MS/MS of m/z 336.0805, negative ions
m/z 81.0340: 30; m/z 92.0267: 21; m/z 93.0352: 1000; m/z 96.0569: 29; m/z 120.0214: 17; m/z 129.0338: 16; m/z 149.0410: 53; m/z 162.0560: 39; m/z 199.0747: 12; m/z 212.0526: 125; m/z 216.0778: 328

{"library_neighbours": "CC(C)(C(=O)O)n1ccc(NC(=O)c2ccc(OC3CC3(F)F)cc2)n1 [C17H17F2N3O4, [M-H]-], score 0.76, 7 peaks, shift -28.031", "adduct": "[M-H]-", "formula": "C15H13F2N3O4", "smiles": "O=C(O)Cn1ccc(NC(=O)c2ccc(OC3CC3(F)F)cc2)n1", "instrument": "Bruker timsTOF Pro 2", "collision_energy": "40 eV", "ccs": "167.7"}
